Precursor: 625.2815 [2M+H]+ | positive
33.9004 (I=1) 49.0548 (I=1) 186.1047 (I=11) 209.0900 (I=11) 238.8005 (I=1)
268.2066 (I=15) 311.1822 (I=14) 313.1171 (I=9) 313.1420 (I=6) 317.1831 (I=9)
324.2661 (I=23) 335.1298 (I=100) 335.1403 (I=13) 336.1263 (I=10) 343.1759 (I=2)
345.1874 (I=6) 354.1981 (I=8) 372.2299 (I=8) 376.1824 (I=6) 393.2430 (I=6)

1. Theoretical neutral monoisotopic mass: 312.1386
2. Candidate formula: C17H17FN4O
3. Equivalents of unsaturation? 11
4. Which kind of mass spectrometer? Bruker timsTOF Pro 2
5. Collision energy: 40 eV
6. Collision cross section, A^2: 243.6
